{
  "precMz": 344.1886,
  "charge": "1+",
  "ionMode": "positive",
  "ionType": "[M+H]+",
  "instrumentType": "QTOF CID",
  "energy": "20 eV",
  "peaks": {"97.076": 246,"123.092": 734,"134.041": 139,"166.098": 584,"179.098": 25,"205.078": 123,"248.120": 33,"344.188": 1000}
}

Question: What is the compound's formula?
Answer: C18H22FN5O
Question: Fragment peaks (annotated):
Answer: 248.120 C13H15FN3O+, 205.078 C11H10FN2O+, 166.098 C8H12N3O+, 134.041 C8H5FN+, 123.092 C7H11N2+, 97.076 C5H9N2+
Question: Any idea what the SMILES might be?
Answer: CCN(Cc1ccc(C#N)cc1F)C(=O)NC(C)c1cnn(C)c1C
